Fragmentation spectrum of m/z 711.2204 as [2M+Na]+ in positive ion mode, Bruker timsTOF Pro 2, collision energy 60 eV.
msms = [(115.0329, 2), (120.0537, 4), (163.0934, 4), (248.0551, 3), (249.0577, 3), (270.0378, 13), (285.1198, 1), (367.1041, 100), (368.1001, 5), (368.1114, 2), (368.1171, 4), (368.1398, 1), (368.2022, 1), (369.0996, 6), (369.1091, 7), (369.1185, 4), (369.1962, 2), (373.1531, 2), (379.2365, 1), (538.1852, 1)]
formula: C16H17ClN6O
precursor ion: C32H34Cl2N12NaO2+
groups: amide; benzene ring; pyrazole; aryl chloride
smiles: C(C)c1nncn1CCNC(=O)c1cc(-c2ccccc2Cl)[nH]n1
name: 5-(2-chlorophenyl)-N-[2-(3-ethyl-4H-1,2,4-triazol-4-yl)ethyl]-1H-pyrazole-3-carboxamide
